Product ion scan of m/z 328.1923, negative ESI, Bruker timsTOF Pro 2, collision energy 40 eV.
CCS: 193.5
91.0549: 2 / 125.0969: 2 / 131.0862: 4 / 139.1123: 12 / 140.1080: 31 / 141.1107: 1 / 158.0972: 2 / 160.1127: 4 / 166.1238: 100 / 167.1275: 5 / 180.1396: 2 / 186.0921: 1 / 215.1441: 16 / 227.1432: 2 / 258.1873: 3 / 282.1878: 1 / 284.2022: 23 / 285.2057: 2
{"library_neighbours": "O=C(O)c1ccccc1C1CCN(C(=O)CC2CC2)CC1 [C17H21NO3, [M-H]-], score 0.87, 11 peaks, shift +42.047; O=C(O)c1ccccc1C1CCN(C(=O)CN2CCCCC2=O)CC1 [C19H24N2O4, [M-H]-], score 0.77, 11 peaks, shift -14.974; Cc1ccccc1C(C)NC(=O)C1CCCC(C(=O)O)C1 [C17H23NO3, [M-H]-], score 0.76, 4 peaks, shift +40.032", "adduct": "[M-H]-", "formula": "C20H27NO3", "smiles": "CC1CCCC(C(=O)N2CCC(c3ccccc3C(=O)O)CC2)C1", "name": "2-[1-(3-methylcyclohexanecarbonyl)piperidin-4-yl]benzoic acid"}
